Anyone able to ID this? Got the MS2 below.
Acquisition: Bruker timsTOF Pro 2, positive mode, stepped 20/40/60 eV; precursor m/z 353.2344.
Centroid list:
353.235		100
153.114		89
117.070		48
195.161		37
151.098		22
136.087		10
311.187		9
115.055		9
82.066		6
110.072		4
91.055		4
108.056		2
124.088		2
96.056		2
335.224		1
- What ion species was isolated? [M+H]+
- What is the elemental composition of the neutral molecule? C21H28N4O
- Predicted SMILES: c1nnc(C2CCN(C(=O)CC3CCc4ccccc43)CC2)n1C(C)C
- Name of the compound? 2-(2,3-dihydro-1H-inden-1-yl)-1-{4-[4-(propan-2-yl)-4H-1,2,4-triazol-3-yl]piperidin-1-yl}ethan-1-one
